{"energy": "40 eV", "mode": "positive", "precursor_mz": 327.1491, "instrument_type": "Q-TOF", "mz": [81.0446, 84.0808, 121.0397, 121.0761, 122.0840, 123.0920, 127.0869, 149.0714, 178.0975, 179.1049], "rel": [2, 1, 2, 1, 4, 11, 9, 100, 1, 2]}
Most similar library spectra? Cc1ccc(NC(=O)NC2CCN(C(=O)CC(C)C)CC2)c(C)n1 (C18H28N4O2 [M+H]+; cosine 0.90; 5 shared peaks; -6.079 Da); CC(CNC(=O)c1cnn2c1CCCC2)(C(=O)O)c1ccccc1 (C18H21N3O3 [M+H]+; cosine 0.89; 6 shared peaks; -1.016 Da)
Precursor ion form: [M+H]+
Formulas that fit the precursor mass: C14H22N4O3S (+1.7 ppm), C11H23FN4O4S (-1.8 ppm), C9H20F2N8OS (-9.4 ppm), C18H24ClFO2 (-9.4 ppm); 44 CHNOPSFCl formulas within 10 ppm
Identify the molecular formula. C14H22N4O3S
Top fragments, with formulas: 149.0714 C8H9N2O+; 127.0869 C6H11N2O+; 123.0920 C7H11N2+; 122.0840 C7H10N2+
Count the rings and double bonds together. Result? 6
Detected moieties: amide; sulfonamide; pyrrolidine; pyrazole
Structure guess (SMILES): CS(=O)(=O)N1CCCC1CNC(=O)c1cnn2c1CCCC2
